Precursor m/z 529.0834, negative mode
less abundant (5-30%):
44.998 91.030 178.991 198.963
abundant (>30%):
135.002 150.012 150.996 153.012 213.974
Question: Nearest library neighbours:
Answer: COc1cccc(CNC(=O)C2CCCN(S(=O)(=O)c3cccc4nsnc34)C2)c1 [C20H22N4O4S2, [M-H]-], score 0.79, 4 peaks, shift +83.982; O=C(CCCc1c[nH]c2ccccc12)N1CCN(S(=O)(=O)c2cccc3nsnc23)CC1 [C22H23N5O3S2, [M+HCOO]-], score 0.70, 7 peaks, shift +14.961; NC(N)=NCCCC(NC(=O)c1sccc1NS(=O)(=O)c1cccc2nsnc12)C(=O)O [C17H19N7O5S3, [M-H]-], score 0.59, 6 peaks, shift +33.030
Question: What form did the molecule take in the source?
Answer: [M+HCOO]-
Question: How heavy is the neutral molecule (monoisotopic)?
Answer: 484.0851
Question: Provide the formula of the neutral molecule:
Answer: C20H19F3N4O3S2
Question: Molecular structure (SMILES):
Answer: O=C(NCc1cccc(C(F)(F)F)c1)C1CCN(S(=O)(=O)c2cccc3nsnc23)CC1
Question: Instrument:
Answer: Orbitrap ID-X
Question: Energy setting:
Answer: NCE 60
